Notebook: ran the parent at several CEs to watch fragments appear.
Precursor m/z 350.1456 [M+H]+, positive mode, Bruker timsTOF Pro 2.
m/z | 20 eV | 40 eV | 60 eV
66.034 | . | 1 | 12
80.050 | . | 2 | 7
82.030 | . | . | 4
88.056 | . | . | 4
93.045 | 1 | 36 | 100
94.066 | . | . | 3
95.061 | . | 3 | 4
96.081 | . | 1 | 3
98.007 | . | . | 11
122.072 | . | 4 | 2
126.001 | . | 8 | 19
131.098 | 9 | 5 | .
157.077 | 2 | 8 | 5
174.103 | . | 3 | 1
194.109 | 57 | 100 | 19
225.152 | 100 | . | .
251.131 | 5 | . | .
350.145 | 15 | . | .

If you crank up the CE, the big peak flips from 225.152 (C11H18FN4+) to 93.045 (C5H5N2+).
- Formula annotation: C16H20FN5OS
- What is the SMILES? C1C(F)CC(CN(C)C(=O)Nc2ccsc2)N1Cc1cncnc1
